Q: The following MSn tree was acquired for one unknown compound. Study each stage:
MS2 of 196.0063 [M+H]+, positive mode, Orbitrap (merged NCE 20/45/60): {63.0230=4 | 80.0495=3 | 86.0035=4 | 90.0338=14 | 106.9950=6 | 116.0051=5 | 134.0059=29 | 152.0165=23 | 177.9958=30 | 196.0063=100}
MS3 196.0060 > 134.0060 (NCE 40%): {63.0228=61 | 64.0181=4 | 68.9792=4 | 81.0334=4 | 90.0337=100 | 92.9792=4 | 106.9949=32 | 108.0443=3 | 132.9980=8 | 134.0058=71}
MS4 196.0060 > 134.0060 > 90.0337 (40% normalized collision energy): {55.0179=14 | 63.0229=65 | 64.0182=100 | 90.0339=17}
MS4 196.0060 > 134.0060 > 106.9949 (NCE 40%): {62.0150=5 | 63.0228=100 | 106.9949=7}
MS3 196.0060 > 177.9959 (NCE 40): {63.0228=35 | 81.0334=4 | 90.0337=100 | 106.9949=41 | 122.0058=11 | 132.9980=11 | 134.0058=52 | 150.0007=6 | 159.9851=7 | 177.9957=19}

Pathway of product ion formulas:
C8H6NO3S+ -(CH2O3)-> C7H4NS+ -(CS)-> C6H4N+
C8H6NO3S+ -(CH2O3)-> C7H4NS+ -(CHN)-> C6H3S+
C8H6NO3S+ -(H2O)-> C8H4NO2S+
FORMULA	C8H5NO3S
SMILES	O=C(O)c1cc2cc[nH]c(=O)c2s1
